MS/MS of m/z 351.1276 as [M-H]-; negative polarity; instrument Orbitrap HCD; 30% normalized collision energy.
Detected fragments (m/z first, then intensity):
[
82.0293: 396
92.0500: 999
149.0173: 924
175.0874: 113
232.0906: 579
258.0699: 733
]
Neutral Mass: 352.1358
Candidate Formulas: C18H22ClFN2O2 (-1.4 ppm), C12H17FN10S (+1.8 ppm), C19H20N4OS (-2.6 ppm), C19H26ClO2P (-2.9 ppm), C12H25N4O4PS (+4.2 ppm); 40 CHNOPSFCl formulas within 5 ppm
Formula: C19H20N4OS
Fragments: 258.0699 C13H12N3OS-, 232.0906 C12H14N3S-, 175.0874 C10H11N2O-, 149.0173 C7H5N2S-, 92.0500 C6H6N-, 82.0293 C4H4NO-
Groups: amide; tertiary amine; benzene ring; piperazine; thiazole
Smiles: c1cccc(NC(=O)CN2CCN(c3nc4ccccc4s3)CC2)c1
